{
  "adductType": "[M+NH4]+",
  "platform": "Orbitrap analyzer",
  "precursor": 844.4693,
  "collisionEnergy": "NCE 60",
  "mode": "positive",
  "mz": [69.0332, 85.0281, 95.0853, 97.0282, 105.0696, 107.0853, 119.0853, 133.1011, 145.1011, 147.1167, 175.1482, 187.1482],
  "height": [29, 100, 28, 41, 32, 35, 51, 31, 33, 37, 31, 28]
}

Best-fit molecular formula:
C42H66O16
Elemental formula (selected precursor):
C42H70NO16+
Tentative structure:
CC1CCC2(C(=O)OC3OC(COC4OC(CO)C(O)C(O)C4O)C(O)C(O)C3O)CCC3(C)C(=CCC4C5(C)CCC(O)C(C)(C(=O)O)C5CCC43C)C2C1(C)O
